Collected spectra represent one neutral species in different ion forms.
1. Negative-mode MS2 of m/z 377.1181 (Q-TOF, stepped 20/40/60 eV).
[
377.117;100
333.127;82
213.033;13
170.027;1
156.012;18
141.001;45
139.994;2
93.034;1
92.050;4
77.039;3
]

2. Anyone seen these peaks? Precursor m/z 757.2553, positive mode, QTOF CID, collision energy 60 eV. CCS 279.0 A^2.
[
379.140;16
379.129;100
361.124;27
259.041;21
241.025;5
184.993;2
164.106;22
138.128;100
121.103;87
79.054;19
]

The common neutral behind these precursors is 378.1254 from 377.1181 as [M-H]-; 378.1240 from 757.2553 as [2M+H]+.
{"formula": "C18H22N2O5S", "fragments": "from the [M-H]- precursor, 333.127 C17H21N2O3S-, 213.033 C8H9N2O3S-, 156.012 C6H6NO2S-, 141.001 C6H5O2S-, 92.050 C6H6N-", "smiles": "O=C(O)c1ccc(S(=O)(=O)NCC(=O)N2C3CCC2CC2(CC2)C3)cc1"}
